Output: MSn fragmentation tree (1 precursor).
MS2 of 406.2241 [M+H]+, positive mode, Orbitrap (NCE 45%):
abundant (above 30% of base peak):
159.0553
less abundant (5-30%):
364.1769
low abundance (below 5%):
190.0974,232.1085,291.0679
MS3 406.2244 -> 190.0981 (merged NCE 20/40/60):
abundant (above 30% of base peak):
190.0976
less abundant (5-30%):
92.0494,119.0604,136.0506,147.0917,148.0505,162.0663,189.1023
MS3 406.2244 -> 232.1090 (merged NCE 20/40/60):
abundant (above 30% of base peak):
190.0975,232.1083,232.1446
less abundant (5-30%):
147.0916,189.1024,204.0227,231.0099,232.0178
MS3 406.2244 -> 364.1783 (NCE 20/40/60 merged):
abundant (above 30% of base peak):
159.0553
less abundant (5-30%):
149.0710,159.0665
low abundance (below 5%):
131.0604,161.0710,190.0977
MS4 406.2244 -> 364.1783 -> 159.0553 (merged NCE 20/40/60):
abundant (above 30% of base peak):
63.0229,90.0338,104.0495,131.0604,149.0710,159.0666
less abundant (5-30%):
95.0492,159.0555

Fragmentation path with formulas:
C23H28N5O2+ -(C13H16N2O)-> C10H12N3O+
C23H28N5O2+ -(C11H14N2)-> C12H14N3O2+
C23H28N5O2+ -(C3H6)-> C20H22N5O2+ -(C11H15N3O)-> C9H7N2O+
formula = C23H27N5O2
class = Organoheterocyclic compounds > Piperidines > N-acylpiperidines
smiles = Cc1nc2ccc(C(=O)N3CCC4(CC3)CC(=O)c3c(cnn3C(C)C)C4)cc2[nH]1
